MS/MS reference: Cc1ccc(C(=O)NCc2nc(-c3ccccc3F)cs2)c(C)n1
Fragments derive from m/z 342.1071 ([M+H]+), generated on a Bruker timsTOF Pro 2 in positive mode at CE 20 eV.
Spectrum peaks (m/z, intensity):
134.0606  100 (C8H8NO+), 342.1076  65 (C18H17FN3OS+), 192.0283  6 (C10H7FNS+), 106.0655  5 (C7H8N+)
